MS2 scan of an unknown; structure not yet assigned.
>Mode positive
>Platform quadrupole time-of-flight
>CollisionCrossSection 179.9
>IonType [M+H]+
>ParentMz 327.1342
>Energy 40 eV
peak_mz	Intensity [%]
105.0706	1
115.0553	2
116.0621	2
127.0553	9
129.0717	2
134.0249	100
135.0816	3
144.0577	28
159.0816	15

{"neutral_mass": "326.1267", "formula": "C18H18N2O4", "groups": "amide; alcohol; methoxy; nitrile; benzene ring; pyrrolidine; furan", "smiles": "COc1cccc(C2CC(O)CN2C(=O)c2cc(C#N)oc2C)c1"}
